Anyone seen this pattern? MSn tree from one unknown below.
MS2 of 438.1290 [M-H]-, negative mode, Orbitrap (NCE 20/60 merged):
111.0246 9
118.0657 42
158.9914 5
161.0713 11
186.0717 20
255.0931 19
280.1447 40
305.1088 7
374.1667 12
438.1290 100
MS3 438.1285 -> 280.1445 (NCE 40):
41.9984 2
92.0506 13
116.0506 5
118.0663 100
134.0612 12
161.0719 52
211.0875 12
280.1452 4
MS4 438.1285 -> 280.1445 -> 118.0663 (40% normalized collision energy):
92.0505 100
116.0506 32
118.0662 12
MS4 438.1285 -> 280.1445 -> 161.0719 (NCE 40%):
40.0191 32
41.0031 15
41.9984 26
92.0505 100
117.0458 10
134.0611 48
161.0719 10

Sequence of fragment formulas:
C23H21FN3O3S- -(C6H3FO2S)-> C17H18N3O- -(C9H10N2O)-> C8H8N-
C23H21FN3O3S- -(C6H3FO2S)-> C17H18N3O- -(C8H9N)-> C9H9N2O-
{"formula": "C23H22FN3O3S", "smiles": "O=C(c1cccc(NS(=O)(=O)c2cccc(F)c2)c1)N1CCN(c2ccccc2)CC1"}
